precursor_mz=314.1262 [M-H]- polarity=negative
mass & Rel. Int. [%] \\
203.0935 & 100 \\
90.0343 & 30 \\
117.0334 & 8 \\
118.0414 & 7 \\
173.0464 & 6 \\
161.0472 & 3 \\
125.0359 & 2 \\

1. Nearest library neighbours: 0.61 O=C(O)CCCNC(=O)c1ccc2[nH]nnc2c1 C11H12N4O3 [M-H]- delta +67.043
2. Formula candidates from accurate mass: C15H17N5O3 (+1.1 ppm), C11H25NO7S (-5.4 ppm), C9H19F2N5O5 (-6.2 ppm); 35 CHNOPSFCl formulas within 10 ppm
3. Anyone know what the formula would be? C15H17N5O3
4. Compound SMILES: CCCN(C(=O)c1ccc2[nH]nnc2c1)C1CC(=O)N(C)C1=O
5. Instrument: Bruker timsTOF Pro 2
6. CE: 40 eV
7. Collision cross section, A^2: 178.8
